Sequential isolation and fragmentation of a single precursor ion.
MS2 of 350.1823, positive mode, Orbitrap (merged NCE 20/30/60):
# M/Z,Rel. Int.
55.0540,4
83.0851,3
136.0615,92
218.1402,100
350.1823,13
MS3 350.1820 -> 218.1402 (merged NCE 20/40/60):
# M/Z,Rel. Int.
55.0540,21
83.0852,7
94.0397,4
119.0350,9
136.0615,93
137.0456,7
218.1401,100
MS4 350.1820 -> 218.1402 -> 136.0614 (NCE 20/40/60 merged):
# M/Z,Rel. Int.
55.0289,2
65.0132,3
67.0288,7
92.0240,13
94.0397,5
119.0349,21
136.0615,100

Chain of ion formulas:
C16H24N5O4+ -(C5H8O4)-> C11H16N5+ -(C6H10)-> C5H6N5+
ADDUCT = [M+H]+
FORMULA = C16H23N5O4
SMILES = OCC1OC(n2cnc3c(NC4CCCCC4)ncnc32)C(O)C1O
NAME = N6-Cyclohexyladenosine
